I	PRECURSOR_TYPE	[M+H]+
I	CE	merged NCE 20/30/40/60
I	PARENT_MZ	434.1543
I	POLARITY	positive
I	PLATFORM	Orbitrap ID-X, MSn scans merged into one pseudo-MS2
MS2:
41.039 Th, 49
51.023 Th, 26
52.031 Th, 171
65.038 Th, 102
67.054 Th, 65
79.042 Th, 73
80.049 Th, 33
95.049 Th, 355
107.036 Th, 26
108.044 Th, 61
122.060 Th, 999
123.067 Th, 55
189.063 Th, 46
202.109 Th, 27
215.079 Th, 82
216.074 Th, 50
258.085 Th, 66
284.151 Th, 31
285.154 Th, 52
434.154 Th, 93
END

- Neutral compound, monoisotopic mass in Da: 433.1474
- Which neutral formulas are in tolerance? C19H18F3N7O2 (-0.9 ppm), C13H26ClF2N7O3S (-1.0 ppm), C21H30ClF2NS2 (-1.4 ppm), C17H28F4NO3PS (+1.5 ppm); 98 CHNOPSFCl formulas within 5 ppm
- So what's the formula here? C19H18F3N7O2
- Annotate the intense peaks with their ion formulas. 258.085 C11H11F3N3O+, 215.079 C10H10F3N2+, 95.049 C6H7O+, 65.038 C5H5+, 52.031 C4H4+
- In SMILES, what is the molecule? COc1ccc(-n2nnc(C(=O)N3CCN(c4ccc(C(F)(F)F)cn4)CC3)n2)cc1
